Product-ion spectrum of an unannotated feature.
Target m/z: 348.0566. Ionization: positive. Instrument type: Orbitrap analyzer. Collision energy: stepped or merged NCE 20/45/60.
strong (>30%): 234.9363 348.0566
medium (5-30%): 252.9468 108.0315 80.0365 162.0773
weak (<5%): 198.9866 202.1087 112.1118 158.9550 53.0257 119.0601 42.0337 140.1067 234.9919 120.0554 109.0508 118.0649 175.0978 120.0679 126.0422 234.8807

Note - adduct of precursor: [M+H]+. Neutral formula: C12H18IN3O. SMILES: CC1CC(C)CN(C(=O)c2nn(C)cc2I)C1.
